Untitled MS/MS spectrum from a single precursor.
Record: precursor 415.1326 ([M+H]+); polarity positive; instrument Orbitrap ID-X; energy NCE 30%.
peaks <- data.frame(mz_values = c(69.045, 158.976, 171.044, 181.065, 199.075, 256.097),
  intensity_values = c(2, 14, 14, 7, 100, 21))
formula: C21H22N2O5S
class: Amino acids, peptides, and analogues
smiles: CCOc1ccc2ccccc2c1C(=O)NC1C(=O)N2C1SC(C)(C)C2C(=O)O
name: nafcillin
